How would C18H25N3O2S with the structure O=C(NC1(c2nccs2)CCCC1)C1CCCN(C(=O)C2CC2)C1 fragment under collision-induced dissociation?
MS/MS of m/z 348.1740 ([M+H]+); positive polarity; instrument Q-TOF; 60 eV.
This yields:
(67.055 14) C5H7+;
(69.034 7) C4H5O+;
(84.081 75) C5H10N+;
(86.006 78) C3H4NS+;
(98.006 13) C4H4NS+;
(112.076 47) C6H10NO+;
(123.014 7) C6H5NS+;
(124.022 19) C6H6NS+;
(137.030 8) C7H7NS+;
(150.037 10) C8H8NS+;
(152.053 100) C8H10NS+;
(154.050 5)
